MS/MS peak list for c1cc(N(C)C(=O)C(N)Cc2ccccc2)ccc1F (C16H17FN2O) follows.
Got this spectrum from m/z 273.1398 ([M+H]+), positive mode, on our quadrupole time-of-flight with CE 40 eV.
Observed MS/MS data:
strong (>30%): 120.0813 [C8H10N+] 103.0544 [C8H7+]
medium (5-30%): 93.0701 [C7H9+] 77.0384 [C6H5+]
weak (<5%): 111.0479 [C6H6FN+] 91.0544 [C7H7+]
Collision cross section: 163.8
